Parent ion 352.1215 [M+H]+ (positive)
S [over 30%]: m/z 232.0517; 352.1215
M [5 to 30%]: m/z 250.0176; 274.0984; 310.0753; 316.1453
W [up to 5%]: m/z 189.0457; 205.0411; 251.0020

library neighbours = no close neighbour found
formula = C17H19ClFN3O2
smiles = CC(C)N(C(=O)c1cc(F)ccc1Oc1cncnc1Cl)C(C)C
instrument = Orbitrap ID-X
collision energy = NCE 20
